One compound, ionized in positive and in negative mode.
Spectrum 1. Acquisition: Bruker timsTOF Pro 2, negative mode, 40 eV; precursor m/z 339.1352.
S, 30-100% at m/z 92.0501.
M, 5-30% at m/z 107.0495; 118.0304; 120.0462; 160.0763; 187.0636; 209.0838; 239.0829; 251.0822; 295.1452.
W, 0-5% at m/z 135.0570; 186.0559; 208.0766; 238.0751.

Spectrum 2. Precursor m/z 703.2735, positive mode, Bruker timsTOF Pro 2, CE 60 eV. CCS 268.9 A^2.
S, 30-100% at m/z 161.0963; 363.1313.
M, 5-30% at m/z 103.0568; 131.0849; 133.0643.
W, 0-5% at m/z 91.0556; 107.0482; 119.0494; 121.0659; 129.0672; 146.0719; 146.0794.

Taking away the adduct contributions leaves 340.1425 from 339.1352 as [M-H]-; 340.1421 from 703.2735 as [2M+Na]+.
Q: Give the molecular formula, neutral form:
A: C19H20N2O4
Q: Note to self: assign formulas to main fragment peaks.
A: from the [M-H]- precursor, 295.1452 C18H19N2O2-; 251.0822 C15H11N2O2-; 160.0763 C10H10NO-; 118.0304 C7H4NO-; 92.0501 C6H6N-
Q: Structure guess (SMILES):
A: COc1ccc(C(NC(=O)c2ccc(C(=O)O)c(C)n2)C2CC2)cc1
Q: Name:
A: 6-{[cyclopropyl(4-methoxyphenyl)methyl]carbamoyl}-2-methylpyridine-3-carboxylic acid
